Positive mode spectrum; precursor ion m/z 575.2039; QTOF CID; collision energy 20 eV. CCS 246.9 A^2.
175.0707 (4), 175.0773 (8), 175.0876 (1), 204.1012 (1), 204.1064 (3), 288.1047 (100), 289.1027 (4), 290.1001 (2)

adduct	[2M+H]+
formula	C16H17NO2S
smiles	O=C(NCc1cccs1)c1ccc(OCC2CC2)cc1
name	4-(cyclopropylmethoxy)-N-[(thiophen-2-yl)methyl]benzamide
